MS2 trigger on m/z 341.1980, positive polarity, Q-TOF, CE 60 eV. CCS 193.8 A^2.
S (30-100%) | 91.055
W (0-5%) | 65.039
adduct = [M+H]+
neutral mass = 340.1899
formula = C19H24N4O2
diagnostic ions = 91.055 = benzyl/tropylium
groups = urea, benzene ring, pyrazole
smiles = O=C(NCc1cnn(Cc2ccccc2)c1)N1CC2(CCOCC2)C1
